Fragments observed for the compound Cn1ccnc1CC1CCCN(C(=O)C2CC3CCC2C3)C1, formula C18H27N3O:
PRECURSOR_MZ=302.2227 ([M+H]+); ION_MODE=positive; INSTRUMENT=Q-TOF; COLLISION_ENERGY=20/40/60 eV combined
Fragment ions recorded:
67.054:4 83.060:2 93.070:2 95.086:38 96.068:3 97.076:2 121.076:5 163.124:6 180.150:72 302.223:100
